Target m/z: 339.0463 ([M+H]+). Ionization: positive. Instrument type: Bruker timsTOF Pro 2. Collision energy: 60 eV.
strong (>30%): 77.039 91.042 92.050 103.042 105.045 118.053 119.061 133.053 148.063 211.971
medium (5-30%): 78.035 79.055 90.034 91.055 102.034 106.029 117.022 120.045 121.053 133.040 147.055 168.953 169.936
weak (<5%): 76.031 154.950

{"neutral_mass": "338.0378", "precursor_ion": "C13H16BrN4O2+", "fragments": "154.950 C6H4Br+; 133.053 C6H5N4+; 121.053 C5H5N4+; 91.055 C7H7+; 79.055 C6H7+; 77.039 C6H5+; 76.031 C6H4+", "diagnostic_ions": "77.039 = phenyl", "formula": "C13H15BrN4O2", "rdbe": "8", "groups": "alcohol, methoxy, benzene ring, aryl bromide", "smiles": "COc1ccc(Br)c(-c2nnn(CC3(O)CCC3)n2)c1"}
